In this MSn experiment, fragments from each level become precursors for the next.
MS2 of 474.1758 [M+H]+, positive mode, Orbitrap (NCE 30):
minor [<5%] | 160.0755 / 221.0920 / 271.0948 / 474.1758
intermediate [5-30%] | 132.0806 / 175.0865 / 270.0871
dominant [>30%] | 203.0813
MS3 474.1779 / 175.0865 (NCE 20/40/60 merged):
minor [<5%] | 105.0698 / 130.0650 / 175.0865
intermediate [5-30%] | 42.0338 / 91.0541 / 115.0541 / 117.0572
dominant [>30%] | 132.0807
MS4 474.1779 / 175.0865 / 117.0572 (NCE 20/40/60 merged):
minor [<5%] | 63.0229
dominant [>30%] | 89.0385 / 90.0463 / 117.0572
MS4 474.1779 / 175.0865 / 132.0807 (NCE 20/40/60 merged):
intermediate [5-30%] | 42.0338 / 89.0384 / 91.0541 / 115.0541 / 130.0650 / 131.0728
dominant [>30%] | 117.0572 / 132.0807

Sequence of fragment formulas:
C25H24N5O5+, minus C15H13N3O4 gives C10H11N2O+, minus C2H4NO gives C8H7N+
C25H24N5O5+, minus C15H13N3O4 gives C10H11N2O+, minus CHNO gives C9H10N+
- Molecular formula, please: C25H23N5O5
- Structure, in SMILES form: Cc1cc(-c2cc(C(=O)NCc3cccc(C4(C)NC(=O)NC4=O)c3)c3c(C)noc3n2)c(C)o1
